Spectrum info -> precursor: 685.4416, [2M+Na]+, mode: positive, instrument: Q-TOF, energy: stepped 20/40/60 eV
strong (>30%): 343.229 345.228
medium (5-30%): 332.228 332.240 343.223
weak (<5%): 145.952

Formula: C19H29N3O2
Precursor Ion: C38H58N6NaO4+
